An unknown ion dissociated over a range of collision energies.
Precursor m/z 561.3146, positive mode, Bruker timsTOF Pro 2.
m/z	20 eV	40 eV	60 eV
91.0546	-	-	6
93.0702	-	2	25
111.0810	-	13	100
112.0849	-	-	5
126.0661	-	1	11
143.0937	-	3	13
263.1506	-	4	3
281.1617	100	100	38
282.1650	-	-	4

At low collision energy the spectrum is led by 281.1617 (C13H21N4O3+); at high energy, 111.0810 (C7H11O+) takes over.
1. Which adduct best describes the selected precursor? [2M+H]+
2. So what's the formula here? C13H20N4O3
3. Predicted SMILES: O=C(NCCCc1nc(=O)[nH][nH]1)C1OCC2CCCC21
